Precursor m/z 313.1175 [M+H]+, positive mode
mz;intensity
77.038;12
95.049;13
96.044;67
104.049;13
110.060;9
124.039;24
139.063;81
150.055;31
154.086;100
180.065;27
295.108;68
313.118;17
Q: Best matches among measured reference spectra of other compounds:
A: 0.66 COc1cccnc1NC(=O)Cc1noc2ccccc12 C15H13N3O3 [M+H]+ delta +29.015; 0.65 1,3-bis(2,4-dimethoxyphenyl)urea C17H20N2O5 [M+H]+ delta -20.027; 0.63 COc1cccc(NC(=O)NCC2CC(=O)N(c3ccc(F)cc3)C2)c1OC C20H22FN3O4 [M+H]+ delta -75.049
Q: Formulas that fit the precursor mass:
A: C13H20F3O3P (0.0 ppm), C17H16N2O4 (-2.5 ppm), C9H18ClFN6O3 (-3.4 ppm), C10H16N8O2S (-4.7 ppm); 26 CHNOPSFCl formulas within 5 ppm
Q: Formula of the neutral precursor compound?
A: C17H16N2O4
Q: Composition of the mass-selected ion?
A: C17H17N2O4+
Q: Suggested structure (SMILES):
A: COc1ccc(OC)c(NC(=O)Cc2noc3ccccc23)c1
Q: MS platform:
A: Orbitrap ID-X, MSn scans merged into one pseudo-MS2
Q: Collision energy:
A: merged NCE 20/30/40/60
